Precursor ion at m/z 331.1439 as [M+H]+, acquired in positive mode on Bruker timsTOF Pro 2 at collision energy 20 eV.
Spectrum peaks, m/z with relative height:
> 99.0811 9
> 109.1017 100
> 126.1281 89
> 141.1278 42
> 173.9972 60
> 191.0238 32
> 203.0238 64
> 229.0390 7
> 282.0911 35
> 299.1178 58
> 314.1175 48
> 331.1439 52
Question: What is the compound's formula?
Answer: C13H22N4O4S
Question: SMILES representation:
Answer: CCC1(CC)C(NC(=O)c2c[nH]nc2S(N)(=O)=O)CC1OC
